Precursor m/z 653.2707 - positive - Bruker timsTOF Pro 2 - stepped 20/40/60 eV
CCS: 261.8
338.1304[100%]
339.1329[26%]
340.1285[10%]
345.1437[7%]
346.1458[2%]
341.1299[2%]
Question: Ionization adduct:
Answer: [2M+Na]+
Question: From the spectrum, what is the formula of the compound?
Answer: C17H21N3OS
